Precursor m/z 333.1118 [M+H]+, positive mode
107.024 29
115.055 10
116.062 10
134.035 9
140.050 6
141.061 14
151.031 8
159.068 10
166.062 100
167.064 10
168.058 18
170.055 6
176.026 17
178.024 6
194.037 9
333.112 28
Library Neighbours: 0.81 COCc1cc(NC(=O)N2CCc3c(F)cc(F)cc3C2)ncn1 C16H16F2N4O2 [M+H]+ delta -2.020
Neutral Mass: 332.1040
Candidate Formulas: C16H17ClN4O2 (+1.6 ppm), C16H16F4O3 (+2.9 ppm), C14H13FN6O3 (+3.6 ppm), C11H25O7PS (-4.0 ppm), C12H25ClO6S (-4.6 ppm); 81 CHNOPSFCl formulas within 10 ppm
Formula: C16H17ClN4O2
Fragments: 176.026 C10H7ClN+, 166.062 C7H8N3O2+, 116.062 C9H8+, 115.055 C9H7+, 107.024 C5H3N2O+
Smiles: COCc1cc(NC(=O)N2CCc3cc(Cl)ccc3C2)ncn1
Instrument: Bruker timsTOF Pro 2
Collision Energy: stepped 20/40/60 eV
Ccs: 184.0
